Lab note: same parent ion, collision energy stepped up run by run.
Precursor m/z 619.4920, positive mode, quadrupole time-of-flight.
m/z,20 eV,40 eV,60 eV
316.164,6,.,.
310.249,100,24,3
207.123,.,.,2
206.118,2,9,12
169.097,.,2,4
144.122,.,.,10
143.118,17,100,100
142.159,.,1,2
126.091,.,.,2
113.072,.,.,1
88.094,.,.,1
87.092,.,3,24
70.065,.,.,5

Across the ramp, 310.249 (C17H32N3O2+) is the base peak at the low end and 143.118 (C7H15N2O+) at the high end.
Q: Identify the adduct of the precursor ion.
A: [2M+H]+
Q: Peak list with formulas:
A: 310.249 C17H32N3O2+, 143.118 C7H15N2O+, 87.092 C4H11N2+
Q: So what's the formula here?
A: C17H31N3O2
Q: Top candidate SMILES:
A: C(=O)(NC(C)CC1CCCCC1)NC1CCN(C(=O)CC)C1
Q: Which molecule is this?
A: 1-[(2R)-1-cyclohexylpropan-2-yl]-3-(1-propanoylpyrrolidin-3-yl)urea
